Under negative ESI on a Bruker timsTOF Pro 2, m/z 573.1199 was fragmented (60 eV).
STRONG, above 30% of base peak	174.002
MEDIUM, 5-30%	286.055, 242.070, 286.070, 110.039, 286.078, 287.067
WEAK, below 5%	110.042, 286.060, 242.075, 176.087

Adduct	[2M-H]-
Formula	C12H14FNO4S
Fragments	286.055 C12H13FNO4S-
Smiles	c1(S(=O)(=O)NC2CCC(C(=O)O)C2)ccc(F)cc1
